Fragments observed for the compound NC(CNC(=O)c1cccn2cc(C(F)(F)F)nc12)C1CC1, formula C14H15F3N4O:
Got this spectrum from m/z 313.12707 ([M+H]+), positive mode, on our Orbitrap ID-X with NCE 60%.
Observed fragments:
# Abundant
67.05415 [C5H7+] 185.03209 231.03760
# Less abundant
65.03851 [C5H5+] 183.03647 203.04273
# Low abundance
41.03861 [C3H5+] 112.03921 165.02580 210.04733 212.04305 [C9H5F3N3+] 257.07593 [C14H9F2N3+]
